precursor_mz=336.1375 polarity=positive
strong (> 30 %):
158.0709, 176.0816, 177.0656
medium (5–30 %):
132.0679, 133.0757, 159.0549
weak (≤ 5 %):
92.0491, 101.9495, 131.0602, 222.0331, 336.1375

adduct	[M+H]+
formula	C16H21N3O3S
fragments	222.0331 C9H8N3O2S+, 176.0816 C9H10N3O+, 159.0549 C9H7N2O+, 158.0709 C9H8N3+, 133.0757 C8H9N2+, 132.0679 C8H8N2+
groups	amide, sulfonamide, benzene ring, imidazole
smiles	Cn1cnc2cc(C(=O)NS(=O)(=O)CC3CCCCC3)ccc21
instrument	Orbitrap ID-X
collision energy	45% (normalized)
